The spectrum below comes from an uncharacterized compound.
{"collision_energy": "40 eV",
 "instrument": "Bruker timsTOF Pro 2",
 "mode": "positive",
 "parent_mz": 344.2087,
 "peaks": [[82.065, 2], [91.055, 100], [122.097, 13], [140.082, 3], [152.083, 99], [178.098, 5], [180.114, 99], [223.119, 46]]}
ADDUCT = [M+H]+
FORMULA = C18H25N5O2
NAME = 1-benzyl-1-methyl-3-(3-{3-oxo-2H,3H,5H,6H,7H,8H-[1,2,4]triazolo[4,3-a]pyridin-2-yl}propyl)urea
SMILES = CN(Cc1ccccc1)C(=O)NCCCn1nc2n(c1=O)CCCC2
